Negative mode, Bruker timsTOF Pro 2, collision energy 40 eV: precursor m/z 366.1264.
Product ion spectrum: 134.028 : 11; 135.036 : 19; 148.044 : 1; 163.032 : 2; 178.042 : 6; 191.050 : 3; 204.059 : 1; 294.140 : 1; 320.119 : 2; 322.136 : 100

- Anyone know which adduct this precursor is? [M-H]-
- What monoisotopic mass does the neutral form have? 367.1332
- PRECURSOR_FORMULA: C20H17FN3O3-
- Can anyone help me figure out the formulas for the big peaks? 322.136 C19H17FN3O-, 135.036 C7H4FN2-, 134.028 C7H3FN2-
- formula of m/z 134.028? C7H3FN2-
- Losses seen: CO2 (carbon dioxide) to 322.136
- Molecular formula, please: C20H18FN3O3
- From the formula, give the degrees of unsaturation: 13
- Groups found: carboxylic acid, amide, benzene ring, piperidine, imidazole, aryl fluoride
- Top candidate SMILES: O=C(c1cc(F)cc2[nH]cnc12)N1CCC(C(=O)O)(c2ccccc2)CC1
- Putative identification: 1-(6-fluoro-1H-1,3-benzodiazole-4-carbonyl)-4-phenylpiperidine-4-carboxylic acid
